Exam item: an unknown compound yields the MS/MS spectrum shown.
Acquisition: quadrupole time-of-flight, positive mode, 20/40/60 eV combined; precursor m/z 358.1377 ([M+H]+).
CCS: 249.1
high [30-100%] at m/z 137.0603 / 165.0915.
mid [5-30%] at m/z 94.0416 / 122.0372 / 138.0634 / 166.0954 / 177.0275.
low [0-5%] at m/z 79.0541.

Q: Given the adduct [M+H]+, what is the neutral mass? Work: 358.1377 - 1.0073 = 357.1304 Da.
formula_candidates=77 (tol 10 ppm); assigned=C16H18F3N3O3; error=+1.1 ppm; rdbe=8
Fragment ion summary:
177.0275 C6H4F3N2O+, loss of C10H15NO2
165.0915 C10H13O2+, loss of C6H6F3N3O
Which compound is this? N-[(3-ethoxy-4-methoxyphenyl)methyl]-1-(2,2,2-trifluoroethyl)-1H-pyrazole-4-carboxamide, C16H18F3N3O3, SMILES CCOc1cc(CNC(=O)c2cnn(CC(F)(F)F)c2)ccc1OC.
